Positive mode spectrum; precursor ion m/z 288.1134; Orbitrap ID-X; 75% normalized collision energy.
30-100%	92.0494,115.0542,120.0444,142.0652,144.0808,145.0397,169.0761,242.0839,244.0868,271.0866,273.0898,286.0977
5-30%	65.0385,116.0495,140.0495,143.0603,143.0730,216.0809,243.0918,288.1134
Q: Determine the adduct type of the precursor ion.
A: [M+H]+
Q: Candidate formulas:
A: C18H13N3O (+0.9 ppm), C8H11F2N9O (+2.3 ppm), C8H19F2N5S2 (+3.9 ppm), C9H19ClFN3O4 (+4.6 ppm); 16 CHNOPSFCl formulas within 5 ppm
Q: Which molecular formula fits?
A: C18H13N3O
Q: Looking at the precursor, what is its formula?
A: C18H14N3O+
Q: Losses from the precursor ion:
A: H3N (ammonia) to 271.0866
Q: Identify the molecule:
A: Rutaecarpine
Q: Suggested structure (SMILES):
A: O=c1c2ccccc2nc2n1CCc1c-2[nH]c2ccccc12
